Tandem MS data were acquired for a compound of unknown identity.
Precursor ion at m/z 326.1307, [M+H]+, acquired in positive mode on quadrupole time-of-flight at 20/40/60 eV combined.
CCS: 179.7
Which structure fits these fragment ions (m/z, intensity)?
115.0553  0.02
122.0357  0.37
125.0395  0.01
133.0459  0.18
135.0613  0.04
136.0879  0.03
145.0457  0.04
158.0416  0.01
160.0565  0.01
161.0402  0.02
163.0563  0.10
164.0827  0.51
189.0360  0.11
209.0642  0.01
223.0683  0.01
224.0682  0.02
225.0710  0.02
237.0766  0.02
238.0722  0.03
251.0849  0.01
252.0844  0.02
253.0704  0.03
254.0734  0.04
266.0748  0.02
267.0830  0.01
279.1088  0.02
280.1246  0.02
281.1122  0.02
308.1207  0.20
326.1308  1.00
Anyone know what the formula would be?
C18H16FN3O2
Contained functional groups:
amide, benzene ring, furan, pyrazole, aryl fluoride
Structural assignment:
C1CCCn2nc(NC(=O)c3occc3-c3ccc(F)cc3)cc21
Assigned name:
3-(4-fluorophenyl)-N-{4H,5H,6H,7H-pyrazolo[1,5-a]pyridin-2-yl}furan-2-carboxamide
